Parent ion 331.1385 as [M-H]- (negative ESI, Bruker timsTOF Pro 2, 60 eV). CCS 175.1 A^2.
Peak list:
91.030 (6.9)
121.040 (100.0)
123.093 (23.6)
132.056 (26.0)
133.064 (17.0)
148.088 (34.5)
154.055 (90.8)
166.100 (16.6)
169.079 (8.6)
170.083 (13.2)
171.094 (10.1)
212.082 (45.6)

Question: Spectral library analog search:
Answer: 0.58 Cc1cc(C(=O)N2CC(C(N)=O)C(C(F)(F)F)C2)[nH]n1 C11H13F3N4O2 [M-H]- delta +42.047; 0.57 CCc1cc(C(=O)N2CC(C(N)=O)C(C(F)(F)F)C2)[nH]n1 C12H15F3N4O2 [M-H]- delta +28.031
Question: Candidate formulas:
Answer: C14H19F3N4O2 (-0.7 ppm), C13H26F2O5S (-3.4 ppm), C18H27Cl2F (-4.8 ppm); 50 CHNOPSFCl formulas within 10 ppm
Question: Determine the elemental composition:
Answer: C14H19F3N4O2
Question: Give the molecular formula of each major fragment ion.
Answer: 148.088 C8H10N3-, 132.056 C7H6N3-, 121.040 C6H5N2O-
Question: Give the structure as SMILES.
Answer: CC(C)(C)c1cc(C(=O)N2CC(C(N)=O)C(C(F)(F)F)C2)[nH]n1
